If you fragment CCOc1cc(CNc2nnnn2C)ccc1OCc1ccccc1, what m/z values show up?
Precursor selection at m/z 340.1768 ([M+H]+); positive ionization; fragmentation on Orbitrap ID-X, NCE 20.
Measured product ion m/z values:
m (5-30%): [149.060 [C9H9O2+],195.081 [C14H11O+]]
s (30-100%): [91.054 [C7H7+],241.123 [C16H17O2+]]
